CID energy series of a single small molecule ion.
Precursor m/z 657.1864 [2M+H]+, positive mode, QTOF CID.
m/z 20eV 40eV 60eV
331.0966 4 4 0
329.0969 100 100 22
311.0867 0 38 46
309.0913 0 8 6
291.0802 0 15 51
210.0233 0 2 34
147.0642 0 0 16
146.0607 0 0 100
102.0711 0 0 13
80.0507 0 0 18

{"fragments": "329.0969 C14H18FN2O4S+; 102.0711 C5H9FN+", "formula": "C14H17FN2O4S", "smiles": "O=C1NCCc2ccc(S(=O)(=O)N3CC(F)CC3CO)cc21", "name": "7-{[(2S,4S)-4-fluoro-2-(hydroxymethyl)pyrrolidin-1-yl]sulfonyl}-1,2,3,4-tetrahydroisoquinolin-1-one"}
